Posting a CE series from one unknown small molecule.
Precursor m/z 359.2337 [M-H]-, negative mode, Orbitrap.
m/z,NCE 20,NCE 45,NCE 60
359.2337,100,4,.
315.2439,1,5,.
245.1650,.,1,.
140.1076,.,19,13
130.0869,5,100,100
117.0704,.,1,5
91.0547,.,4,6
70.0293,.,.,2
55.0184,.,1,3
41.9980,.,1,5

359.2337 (C21H31N2O3-) dominates at low energy and 130.0869 (C6H12NO2-) at high energy.
Exercise: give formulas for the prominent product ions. 140.1076 C8H14NO-, 130.0869 C6H12NO2-. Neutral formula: C21H32N2O3. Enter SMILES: CCC(C)C(NC(=O)C(C)N1CCC(Cc2ccccc2)CC1)C(=O)O.
